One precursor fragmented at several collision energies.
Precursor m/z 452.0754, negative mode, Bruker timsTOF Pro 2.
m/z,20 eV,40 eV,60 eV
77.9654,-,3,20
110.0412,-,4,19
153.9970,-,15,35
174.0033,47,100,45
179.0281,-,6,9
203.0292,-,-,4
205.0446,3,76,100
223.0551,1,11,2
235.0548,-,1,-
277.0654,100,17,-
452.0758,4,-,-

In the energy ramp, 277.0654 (C13H13N2O3S-) starts as the base peak and 205.0446 (C10H9N2OS-) ends as it.
Question: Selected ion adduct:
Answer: [M-H]-
Question: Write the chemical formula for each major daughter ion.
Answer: 277.0654 C13H13N2O3S-, 205.0446 C10H9N2OS-, 174.0033 C6H5FNO2S-, 153.9970 C6H4NO2S-, 77.9654 NO2S-
Question: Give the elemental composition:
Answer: C19H20FN3O5S2
Question: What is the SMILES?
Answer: Cc1sc2nc(C(C)OC(=O)CCNS(=O)(=O)c3ccccc3F)[nH]c(=O)c2c1C
Question: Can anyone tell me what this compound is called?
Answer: 1-{5,6-dimethyl-4-oxo-3H,4H-thieno[2,3-d]pyrimidin-2-yl}ethyl 3-(2-fluorobenzenesulfonamido)propanoate
